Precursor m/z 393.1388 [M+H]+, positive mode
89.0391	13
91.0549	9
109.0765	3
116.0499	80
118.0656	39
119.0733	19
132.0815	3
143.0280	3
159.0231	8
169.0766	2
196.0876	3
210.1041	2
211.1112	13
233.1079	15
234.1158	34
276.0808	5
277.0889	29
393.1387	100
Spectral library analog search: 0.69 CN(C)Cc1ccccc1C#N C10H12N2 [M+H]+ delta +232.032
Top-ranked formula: C21H20N4O2S
Precursor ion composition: C21H21N4O2S+
Fragmentation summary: 196.0876 C12H10N3+, 119.0733 C8H9N+, 118.0656 C8H8N+, 116.0499 C8H6N+, 91.0549 C7H7+, 89.0391 C7H5+
Propose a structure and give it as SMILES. Cc1nn(Cc2ccc(C#N)cc2)c(C)c1S(=O)(=O)N1CCc2ccccc21
What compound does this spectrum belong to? 4-{[4-(2,3-dihydro-1H-indole-1-sulfonyl)-3,5-dimethyl-1H-pyrazol-1-yl]methyl}benzonitrile
Instrument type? Bruker timsTOF Pro 2
Energy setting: stepped 20/40/60 eV
Collision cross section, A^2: 194.3
